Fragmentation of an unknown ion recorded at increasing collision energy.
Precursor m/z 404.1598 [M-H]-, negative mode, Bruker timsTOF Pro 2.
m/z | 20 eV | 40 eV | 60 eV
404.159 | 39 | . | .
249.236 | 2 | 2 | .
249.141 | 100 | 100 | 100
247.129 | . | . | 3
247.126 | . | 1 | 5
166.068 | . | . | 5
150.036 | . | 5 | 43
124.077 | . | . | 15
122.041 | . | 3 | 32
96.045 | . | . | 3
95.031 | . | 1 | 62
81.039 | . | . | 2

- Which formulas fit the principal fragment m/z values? 249.141 C14H18FN2O-, 150.036 C8H5FNO-, 124.077 C7H10NO-, 122.041 C7H5FN-, 95.031 C6H4F-
- Anyone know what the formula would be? C21H22F3N3O2
- Output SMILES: c1(F)cc(NC(=O)N2CCCC(CC(=O)NCc3ccc(F)cc3)C2)ccc1F
- Annotated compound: N-(3,4-difluorophenyl)-3-({[(4-fluorophenyl)methyl]carbamoyl}methyl)piperidine-1-carboxamide
